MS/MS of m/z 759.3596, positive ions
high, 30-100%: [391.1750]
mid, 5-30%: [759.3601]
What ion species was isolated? [2M+Na]+. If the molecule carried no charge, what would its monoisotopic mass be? 368.1848. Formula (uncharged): C20H24N4O3. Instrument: Bruker timsTOF Pro 2. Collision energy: 20 eV. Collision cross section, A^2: 270.3.
